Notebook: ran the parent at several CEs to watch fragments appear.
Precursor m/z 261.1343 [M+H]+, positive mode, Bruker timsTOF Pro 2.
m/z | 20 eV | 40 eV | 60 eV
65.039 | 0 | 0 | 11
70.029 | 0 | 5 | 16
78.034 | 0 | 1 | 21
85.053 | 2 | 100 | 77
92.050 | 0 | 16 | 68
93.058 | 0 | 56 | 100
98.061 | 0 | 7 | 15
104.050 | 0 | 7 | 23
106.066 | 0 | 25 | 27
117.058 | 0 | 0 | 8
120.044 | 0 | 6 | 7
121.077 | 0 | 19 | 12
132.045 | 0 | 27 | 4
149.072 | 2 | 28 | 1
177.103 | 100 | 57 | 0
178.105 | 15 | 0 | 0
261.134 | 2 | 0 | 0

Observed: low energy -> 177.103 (C10H13N2O+) base peak; high energy -> 93.058 (C6H7N+) base peak.
{"formula": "C13H16N4O2", "smiles": "n1c(C)noc1C1COCCN1Cc1ccccn1"}
